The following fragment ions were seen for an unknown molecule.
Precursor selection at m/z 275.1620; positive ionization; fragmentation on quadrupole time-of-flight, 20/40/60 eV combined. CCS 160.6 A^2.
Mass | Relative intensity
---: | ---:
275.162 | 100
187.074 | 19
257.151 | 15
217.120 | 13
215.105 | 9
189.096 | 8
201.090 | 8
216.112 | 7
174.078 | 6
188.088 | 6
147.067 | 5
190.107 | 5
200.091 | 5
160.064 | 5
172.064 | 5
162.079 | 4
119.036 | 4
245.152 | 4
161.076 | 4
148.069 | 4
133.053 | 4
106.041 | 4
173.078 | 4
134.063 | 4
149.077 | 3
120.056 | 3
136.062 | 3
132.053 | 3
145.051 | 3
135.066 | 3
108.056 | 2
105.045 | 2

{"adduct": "[M+H]+", "neutral_losses": "H2O (water) to 257.151", "formula": "C13H18N6O", "smiles": "CC1CN(c2ncnc(-n3cccn3)c2N)CCCO1"}
